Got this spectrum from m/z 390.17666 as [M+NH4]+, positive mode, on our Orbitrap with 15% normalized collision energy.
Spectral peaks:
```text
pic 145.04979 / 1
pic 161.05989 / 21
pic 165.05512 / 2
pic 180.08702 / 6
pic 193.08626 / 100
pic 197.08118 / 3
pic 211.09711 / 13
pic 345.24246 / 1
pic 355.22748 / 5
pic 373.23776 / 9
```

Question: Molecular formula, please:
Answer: C17H24O9
Question: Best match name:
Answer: Syringin
Question: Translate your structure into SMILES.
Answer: COc1cc(C=CCO)cc(OC)c1OC1OC(CO)C(O)C(O)C1O
